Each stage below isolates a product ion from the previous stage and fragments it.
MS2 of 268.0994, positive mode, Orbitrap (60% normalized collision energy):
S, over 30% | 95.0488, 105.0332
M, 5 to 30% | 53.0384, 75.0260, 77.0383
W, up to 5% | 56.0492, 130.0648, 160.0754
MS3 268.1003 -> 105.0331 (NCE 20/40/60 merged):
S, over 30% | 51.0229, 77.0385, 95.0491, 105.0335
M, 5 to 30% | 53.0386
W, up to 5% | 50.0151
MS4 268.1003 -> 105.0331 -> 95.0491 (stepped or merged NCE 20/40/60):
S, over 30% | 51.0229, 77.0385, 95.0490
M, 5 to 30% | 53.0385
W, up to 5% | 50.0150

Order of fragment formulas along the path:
C13H18NO3S+ -(C6H13NO2S)-> C7H5O+
Adduct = [M+H]+
Formula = C13H17NO3S
Smiles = CCSCCC(NC(=O)c1ccccc1)C(=O)O
